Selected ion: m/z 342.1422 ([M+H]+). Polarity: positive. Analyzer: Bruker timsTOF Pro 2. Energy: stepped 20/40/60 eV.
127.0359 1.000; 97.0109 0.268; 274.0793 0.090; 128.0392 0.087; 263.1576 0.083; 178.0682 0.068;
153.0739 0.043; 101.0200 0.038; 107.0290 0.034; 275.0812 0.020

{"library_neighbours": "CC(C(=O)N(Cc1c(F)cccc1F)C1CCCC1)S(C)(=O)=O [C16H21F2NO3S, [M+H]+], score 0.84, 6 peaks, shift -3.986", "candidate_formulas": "C11H24FN5O2S2 (-1.8 ppm), C19H17F2N3O (+2.8 ppm), C9H21FN7O4P (-8.0 ppm); 54 CHNOPSFCl formulas within 10 ppm", "formula": "C19H17F2N3O", "fragments": "274.0793 C14H10F2N3O+; 178.0682 C10H9FNO+; 127.0359 C7H5F2+; 107.0290 C7H4F+", "smiles": "C(#N)c1ccc(C(=O)N(Cc2cc(F)ccc2F)C2CCCC2)nc1"}
